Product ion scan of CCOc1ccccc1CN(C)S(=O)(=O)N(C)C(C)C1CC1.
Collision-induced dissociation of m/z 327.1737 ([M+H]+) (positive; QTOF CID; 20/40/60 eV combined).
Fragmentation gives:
ProductMz  I  Annotation
79.054  29  C6H7+
91.055  100  C7H7+
121.066  28  C8H9O+
135.082  17  C9H11O+
136.084  48
179.094  18
183.049  13
327.174  17  C16H27N2O3S+
